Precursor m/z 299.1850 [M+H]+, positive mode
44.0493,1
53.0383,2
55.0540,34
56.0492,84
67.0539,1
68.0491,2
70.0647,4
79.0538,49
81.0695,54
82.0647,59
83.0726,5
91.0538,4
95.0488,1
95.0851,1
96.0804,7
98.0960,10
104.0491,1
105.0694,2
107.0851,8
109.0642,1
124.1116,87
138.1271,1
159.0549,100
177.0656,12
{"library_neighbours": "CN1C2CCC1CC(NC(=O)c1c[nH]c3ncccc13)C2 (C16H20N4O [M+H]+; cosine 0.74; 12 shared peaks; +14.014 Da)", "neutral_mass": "298.1794", "formula": "C17H22N4O", "smiles": "N1C2CCCC1CC(NC(=O)c1nn(C)c3ccccc13)C2", "instrument": "Orbitrap ID-X", "collision_energy": "NCE 60"}
